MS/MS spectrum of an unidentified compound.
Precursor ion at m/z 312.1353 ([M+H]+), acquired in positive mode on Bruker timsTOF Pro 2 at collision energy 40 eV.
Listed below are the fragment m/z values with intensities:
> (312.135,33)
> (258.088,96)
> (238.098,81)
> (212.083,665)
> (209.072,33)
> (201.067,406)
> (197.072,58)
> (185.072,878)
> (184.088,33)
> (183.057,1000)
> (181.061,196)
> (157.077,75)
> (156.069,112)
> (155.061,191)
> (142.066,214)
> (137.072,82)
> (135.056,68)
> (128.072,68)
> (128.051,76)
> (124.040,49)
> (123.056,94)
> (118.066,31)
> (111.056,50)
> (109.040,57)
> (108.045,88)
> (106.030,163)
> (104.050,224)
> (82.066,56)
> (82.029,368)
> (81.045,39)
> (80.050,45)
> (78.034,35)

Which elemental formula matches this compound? C17H17N3O3. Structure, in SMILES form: O=C(O)CN(C(=O)c1cnc(-c2ccccc2)nc1)C1CCC1.
